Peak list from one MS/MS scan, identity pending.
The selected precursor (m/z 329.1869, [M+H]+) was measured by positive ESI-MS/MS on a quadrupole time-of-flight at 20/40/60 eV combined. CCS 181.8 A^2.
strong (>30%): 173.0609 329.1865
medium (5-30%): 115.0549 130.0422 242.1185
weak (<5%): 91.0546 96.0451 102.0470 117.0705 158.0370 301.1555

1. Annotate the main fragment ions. 301.1555 C17H21N2O3+; 242.1185 C15H16NO2+; 173.0609 C11H9O2+; 130.0422 C9H6O+; 115.0549 C9H7+
2. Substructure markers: 91.0546 = benzyl/tropylium
3. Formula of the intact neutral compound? C19H24N2O3
4. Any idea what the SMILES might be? CCc1ccc2occ(C(=O)N3CCC(N4CCC(O)C4)C3)c2c1
